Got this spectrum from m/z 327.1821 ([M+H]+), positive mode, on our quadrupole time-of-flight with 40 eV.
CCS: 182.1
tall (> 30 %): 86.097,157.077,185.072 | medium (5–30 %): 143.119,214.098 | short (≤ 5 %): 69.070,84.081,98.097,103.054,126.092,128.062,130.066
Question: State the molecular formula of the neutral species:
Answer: C18H22N4O2
Question: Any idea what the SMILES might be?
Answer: O=C(Cc1ccc(-n2cccn2)cc1)NCC(=O)N1CCCCC1
